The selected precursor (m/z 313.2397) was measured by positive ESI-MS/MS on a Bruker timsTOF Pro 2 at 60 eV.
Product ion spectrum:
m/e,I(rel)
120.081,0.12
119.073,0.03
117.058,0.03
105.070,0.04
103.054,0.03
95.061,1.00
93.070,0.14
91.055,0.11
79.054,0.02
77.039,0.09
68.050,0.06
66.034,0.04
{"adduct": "[M+H]+", "neutral_mass": "312.2314", "precursor_ion": "C19H29N4+", "fragments": "120.081 C8H10N+; 95.061 C5H7N2+; 93.070 C7H9+; 91.055 C7H7+; 77.039 C6H5+", "diagnostic_ions": "91.055 = benzyl/tropylium, 77.039 = phenyl", "formula": "C19H28N4", "rdbe": "8", "groups": "secondary amine; tertiary amine; benzene ring; piperidine; pyrazole", "smiles": "Cc1n[nH]cc1CNCc1ccc(CN2CCC(C)CC2)cc1"}
